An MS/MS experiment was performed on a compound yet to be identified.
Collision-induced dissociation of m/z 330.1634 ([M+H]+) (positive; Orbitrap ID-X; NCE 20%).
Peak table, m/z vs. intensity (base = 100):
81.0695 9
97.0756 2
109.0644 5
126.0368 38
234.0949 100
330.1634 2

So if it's [M+H]+, the molecule itself is 330.1634 - 1.0073 = 329.1561 Da.
Exam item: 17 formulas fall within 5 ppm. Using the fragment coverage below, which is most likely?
C18H23N3OS -0.2 ppm, 100%
C12H22F3N3O4 -0.4 ppm, 97%
C10H19N9O4 +0.4 ppm, 75%
C8H21F2N9OS +1.0 ppm, 100%
C15H24FN3O2S -3.7 ppm, 100%
Result: C18H23N3OS (-0.2 ppm, RDBE 9). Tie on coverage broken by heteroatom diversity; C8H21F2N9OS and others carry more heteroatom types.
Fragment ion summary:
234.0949 C13H16NOS+, loss of C5H8N2
126.0368 C6H8NS+, loss of C12H16N2O
109.0644 C7H9O+, loss of C11H15N3S
81.0695 C6H9+, loss of C12H15N3OS
Likely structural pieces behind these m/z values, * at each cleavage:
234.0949 *C(CNC(=O)C1CC=CCC1)c1cccs1
126.0368 *NCC(*)c1cccs1
109.0644 *C(=O)C1CC=CCC1
81.0695 *C1CC=CCC1
What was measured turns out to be Cc1cc(C)n(C(CNC(=O)C2CC=CCC2)c2cccs2)n1, i.e. C18H23N3OS.
